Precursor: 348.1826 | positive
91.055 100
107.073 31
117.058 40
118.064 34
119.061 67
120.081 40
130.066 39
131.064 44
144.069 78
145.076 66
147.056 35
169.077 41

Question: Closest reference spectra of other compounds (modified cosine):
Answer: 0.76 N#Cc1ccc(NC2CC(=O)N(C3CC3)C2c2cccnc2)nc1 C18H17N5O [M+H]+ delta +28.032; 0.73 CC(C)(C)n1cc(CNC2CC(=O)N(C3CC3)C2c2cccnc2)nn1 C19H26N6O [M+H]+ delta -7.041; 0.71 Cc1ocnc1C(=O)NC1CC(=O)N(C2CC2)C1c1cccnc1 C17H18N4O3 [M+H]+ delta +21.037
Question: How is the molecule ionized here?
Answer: [M+H]+
Question: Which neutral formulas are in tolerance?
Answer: C20H21N5O (+2.1 ppm), C11H24F3N5O4 (-7.8 ppm), C13H26N5O4P (+8.9 ppm); 40 CHNOPSFCl formulas within 10 ppm
Question: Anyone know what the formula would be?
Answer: C20H21N5O
Question: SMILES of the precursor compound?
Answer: C1CCCN1c1ccccc1NC(=O)c1cn(-c2cccc(C)c2)nn1
Question: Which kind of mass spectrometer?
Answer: Bruker timsTOF Pro 2
Question: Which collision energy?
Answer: 60 eV
Question: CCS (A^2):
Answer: 190.6
